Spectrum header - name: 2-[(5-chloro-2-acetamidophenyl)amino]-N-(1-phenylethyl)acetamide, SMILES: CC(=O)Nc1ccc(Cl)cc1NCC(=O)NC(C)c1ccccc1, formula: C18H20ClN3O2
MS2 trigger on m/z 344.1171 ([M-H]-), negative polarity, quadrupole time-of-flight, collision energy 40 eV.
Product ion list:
major (30-100%) at m/z 181.0173 [C8H6ClN2O-], 151.0065 [C7H4ClN2-].
moderate (5-30%) at m/z 302.1076 [C16H17ClN3O-], 179.0370 [C9H8ClN2-], 164.0141, 145.0405 [C8H5N2O-], 153.0218 [C7H6ClN2-], 163.0060 [C8H4ClN2-], 179.0011 [C8H4ClN2O-], 162.0924 [C10H12NO-], 141.0218 [C6H6ClN2-], 143.0610 [C9H7N2-].
minor (0-5%) at m/z 284.0970 [C16H15ClN3-], 148.0763 [C9H10NO-], 167.0023 [C7H4ClN2O-], 140.0140.
Ion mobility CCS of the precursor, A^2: 177.9
